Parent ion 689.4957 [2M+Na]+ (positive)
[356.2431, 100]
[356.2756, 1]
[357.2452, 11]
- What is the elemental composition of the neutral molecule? C18H31N5O
- Peak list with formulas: 356.2431 C18H31N5NaO+
- MS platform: Bruker timsTOF Pro 2
- Which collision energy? stepped 20/40/60 eV
- Collision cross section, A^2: 260.2
